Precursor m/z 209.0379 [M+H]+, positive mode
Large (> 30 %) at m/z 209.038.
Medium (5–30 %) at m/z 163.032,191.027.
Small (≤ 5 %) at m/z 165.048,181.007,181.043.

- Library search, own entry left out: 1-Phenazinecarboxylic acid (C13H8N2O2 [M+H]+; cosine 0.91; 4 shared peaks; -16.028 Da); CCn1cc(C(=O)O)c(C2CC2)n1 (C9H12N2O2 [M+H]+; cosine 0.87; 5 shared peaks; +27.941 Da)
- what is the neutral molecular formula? C9H8N2O2S
- Main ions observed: 191.027 C9H7N2OS+, 181.007 C7H5N2O2S+, 163.032 C8H7N2S+
- Which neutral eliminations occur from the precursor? H2O (water) to 191.027, C2H4 (ethylene) to 181.007, CH2O2 (formic acid (or H2O + CO)) to 163.032
- Structure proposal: O=C(O)c1c(C2CC2)nc2sccn12
- Which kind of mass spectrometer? Orbitrap ID-X
- CE: 20% (normalized)
